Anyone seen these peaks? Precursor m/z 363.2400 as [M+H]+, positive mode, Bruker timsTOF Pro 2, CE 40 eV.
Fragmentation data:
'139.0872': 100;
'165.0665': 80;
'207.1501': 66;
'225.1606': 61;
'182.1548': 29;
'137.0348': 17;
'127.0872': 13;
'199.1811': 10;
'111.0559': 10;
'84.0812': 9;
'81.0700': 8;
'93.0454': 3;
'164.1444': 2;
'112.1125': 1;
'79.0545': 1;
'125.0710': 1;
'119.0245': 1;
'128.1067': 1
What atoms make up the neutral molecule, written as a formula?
C19H30N4O3
Annotated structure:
CCn1cccc(NC(=O)NC2CCN(C3CCCCC3O)CC2)c1=O
